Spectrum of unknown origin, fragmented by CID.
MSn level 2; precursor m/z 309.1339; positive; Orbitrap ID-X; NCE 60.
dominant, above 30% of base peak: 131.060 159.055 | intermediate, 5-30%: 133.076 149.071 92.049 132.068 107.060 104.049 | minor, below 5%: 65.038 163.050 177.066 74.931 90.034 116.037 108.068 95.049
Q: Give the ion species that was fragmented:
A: [M+H]+
Q: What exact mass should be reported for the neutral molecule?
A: 308.1273
Q: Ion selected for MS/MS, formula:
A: C17H17N4O2+
Q: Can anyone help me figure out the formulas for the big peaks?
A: 159.055 C9H7N2O+; 133.076 C8H9N2+; 131.060 C8H7N2+
Q: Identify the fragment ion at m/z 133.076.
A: C8H9N2+
Q: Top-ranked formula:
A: C17H16N4O2
Q: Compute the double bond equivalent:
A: 12
Q: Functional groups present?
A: amide; benzene ring; imidazole
Q: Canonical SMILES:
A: CC(=O)Nc1ccc(NC(=O)c2cccc3ncn(C)c23)cc1
